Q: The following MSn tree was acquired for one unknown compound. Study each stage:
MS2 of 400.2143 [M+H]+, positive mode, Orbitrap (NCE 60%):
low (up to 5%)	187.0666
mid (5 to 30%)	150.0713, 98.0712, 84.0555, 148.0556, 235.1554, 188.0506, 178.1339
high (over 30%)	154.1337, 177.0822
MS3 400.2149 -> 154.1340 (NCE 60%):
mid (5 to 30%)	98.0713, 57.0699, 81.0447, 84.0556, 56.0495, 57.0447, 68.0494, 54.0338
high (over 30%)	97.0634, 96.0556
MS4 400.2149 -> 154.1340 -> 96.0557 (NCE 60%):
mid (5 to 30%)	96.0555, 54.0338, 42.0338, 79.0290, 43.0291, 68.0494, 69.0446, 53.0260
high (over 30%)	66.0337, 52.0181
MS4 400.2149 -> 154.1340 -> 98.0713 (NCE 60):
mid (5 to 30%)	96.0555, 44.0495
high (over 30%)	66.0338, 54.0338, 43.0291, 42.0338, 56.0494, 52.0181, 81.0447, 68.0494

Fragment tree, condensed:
C21H27FN5O2+ -(C13H11FN2O2)-> C8H16N3+ -(C4H10)-> C4H6N3+
C21H27FN5O2+ -(C13H11FN2O2)-> C8H16N3+ -(C4H8)-> C4H8N3+
- What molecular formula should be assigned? C21H26FN5O2
- Give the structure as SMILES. CC(=O)NC(Cc1c[nH]c2cc(F)ccc12)C(=O)Nc1cc(CC(C)(C)C)[nH]n1
